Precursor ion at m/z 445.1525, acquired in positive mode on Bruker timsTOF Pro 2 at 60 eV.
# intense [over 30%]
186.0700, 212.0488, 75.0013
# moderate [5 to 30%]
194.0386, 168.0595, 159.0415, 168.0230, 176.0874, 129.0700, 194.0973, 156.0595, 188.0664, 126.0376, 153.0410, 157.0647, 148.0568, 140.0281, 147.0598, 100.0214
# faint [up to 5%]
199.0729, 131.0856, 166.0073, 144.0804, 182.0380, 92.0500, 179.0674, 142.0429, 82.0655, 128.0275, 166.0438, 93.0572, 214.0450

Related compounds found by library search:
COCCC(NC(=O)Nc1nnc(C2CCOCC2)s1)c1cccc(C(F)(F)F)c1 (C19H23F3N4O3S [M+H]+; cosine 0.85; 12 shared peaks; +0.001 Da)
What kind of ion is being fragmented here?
[M+H]+
What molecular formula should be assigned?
C19H23F3N4O3S
Top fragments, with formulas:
212.0488 C8H10N3O2S+; 194.0386 C8H8N3OS+; 186.0700 C7H12N3OS+
Q: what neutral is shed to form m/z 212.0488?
C11H14F3NO
Elucidated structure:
O=C(NCC(CO)Cc1ccccc1C(F)(F)F)Nc1nnc(C2CCOCC2)s1
Name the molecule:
1-(3-hydroxy-2-{[2-(trifluoromethyl)phenyl]methyl}propyl)-3-[5-(oxan-4-yl)-1,3,4-thiadiazol-2-yl]urea
